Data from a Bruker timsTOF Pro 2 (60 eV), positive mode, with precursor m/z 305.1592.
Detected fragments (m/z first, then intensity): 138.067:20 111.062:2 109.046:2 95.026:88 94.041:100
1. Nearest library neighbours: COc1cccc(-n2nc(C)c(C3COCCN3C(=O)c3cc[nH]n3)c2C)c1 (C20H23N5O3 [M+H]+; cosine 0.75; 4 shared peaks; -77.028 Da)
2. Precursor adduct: [M+H]+
3. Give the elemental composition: C13H19F3N4O
4. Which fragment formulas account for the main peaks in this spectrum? 138.067 C6H8N3O+; 95.026 C4H3N2O+
5. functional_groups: amide; secondary amine; pyrazole; trifluoromethyl
6. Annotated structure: O=C(NCCNC1CCCC(C(F)(F)F)C1)c1ccn[nH]1
